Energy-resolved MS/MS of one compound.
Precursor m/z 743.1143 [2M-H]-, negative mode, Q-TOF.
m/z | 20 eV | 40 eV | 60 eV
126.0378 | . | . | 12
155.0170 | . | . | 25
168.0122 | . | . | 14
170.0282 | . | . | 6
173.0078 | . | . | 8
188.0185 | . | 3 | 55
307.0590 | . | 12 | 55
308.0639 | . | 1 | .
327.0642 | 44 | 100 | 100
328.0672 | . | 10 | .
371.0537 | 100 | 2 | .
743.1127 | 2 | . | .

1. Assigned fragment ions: 327.0642 C14H16FN2O2S2-, 188.0185 C7H7FNO2S-, 168.0122 C7H6NO2S-, 155.0170 C7H7O2S-, 126.0378 C6H8NS-
2. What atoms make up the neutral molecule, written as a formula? C15H17FN2O4S2
3. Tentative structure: Cc1cc(C(=O)O)c(F)c(S(=O)(=O)NCCc2sc(C)nc2C)c1
